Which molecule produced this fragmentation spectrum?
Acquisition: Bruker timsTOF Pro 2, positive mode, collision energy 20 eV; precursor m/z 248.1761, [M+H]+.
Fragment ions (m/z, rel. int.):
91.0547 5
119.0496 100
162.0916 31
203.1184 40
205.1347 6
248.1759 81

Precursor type [M+H]+; M(neutral) = 248.1761 - 1.0073 = 247.1688 Da.
5 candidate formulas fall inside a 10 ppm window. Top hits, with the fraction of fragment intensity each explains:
C14H21N3O +1.5 ppm, 100%
C11H22FN3O2 -3.2 ppm, 25%
C12H26NO2P -5.2 ppm, 25%
Given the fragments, C14H21N3O is the most plausible formula (+1.5 ppm; RDBE 6).
Diagnostic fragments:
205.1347 C12H17N2O+, loss of C2H5N
203.1184 C12H15N2O+, loss of dimethylamine or ethylamine (C2H7N)
162.0916 C10H12NO+, loss of C4H10N2
119.0496 C8H7O+, loss of C6H15N3
91.0547 C7H7+, loss of C7H15N3O; benzyl/tropylium
Pieces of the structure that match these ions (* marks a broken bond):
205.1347 *Cc1cccc(C(=O)N2CCC(N)C2)c1
203.1184 *Cc1cccc(C(=O)N2CCC(N)C2)c1
162.0916 *C(=O)c1cccc(CN(C)C)c1
119.0496 *Cc1cccc(C(*)=O)c1
Solution: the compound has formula C14H21N3O and SMILES CN(C)Cc1cccc(C(=O)N2CCC(N)C2)c1.
